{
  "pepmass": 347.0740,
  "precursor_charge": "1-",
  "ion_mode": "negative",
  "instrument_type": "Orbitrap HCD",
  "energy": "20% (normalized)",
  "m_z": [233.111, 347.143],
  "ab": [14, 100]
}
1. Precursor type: [M+Cl]-
2. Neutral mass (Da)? 312.1045
3. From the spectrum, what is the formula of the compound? C16H16N4OS
4. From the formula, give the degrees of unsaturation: 11
